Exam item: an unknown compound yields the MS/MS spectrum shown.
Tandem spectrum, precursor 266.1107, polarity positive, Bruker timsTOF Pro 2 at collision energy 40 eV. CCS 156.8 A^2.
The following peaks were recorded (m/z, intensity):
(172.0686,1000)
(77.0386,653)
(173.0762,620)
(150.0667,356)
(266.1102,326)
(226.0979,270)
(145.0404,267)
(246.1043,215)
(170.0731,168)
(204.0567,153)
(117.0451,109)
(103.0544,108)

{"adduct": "[M+H]+", "formula": "C13H13F2N3O", "smiles": "c1ccccc1OC(F)(F)c1nnc2n1CCCC2"}
